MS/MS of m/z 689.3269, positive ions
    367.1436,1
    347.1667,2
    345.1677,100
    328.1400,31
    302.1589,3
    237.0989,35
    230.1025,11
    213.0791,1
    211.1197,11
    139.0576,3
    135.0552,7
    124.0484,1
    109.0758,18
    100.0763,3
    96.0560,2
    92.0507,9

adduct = [2M+H]+
formula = C16H20N6O3
smiles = O=C(NCc1cccnc1)Nc1cnn(CC(=O)N2CCOCC2)c1
instrument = Bruker timsTOF Pro 2
collision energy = 60 eV
ccs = 255.0
